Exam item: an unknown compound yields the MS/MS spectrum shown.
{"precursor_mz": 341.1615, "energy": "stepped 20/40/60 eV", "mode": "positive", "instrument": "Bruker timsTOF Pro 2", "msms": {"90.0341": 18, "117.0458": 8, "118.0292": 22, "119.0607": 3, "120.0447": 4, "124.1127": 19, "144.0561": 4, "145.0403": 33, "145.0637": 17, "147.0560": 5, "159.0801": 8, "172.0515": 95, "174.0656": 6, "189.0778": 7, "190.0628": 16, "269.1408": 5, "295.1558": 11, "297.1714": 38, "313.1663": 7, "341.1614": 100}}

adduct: [M+H]+
formula: C18H20N4O3
smiles: C12CCCCC1CC(C(=O)O)N2C(=O)c1ccc(-n2cncn2)cc1
